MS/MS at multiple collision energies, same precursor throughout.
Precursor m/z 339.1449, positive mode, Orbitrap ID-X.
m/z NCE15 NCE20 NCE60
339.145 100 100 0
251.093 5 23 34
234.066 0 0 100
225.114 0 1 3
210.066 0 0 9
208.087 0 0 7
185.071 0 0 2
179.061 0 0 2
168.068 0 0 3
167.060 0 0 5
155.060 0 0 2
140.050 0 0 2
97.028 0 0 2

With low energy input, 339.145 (C18H19N4O3+) is the prominent product ion; with high energy input, 234.066 (C14H8N3O+) is.
Adduct: [M+H]+
Fragments: 251.093 C14H11N4O+, 234.066 C14H8N3O+
Formula: C18H18N4O3
Smiles: Cc1nn(-c2ccccc2)c2ncc(NC(=O)C3(O)CCOC3)cc12
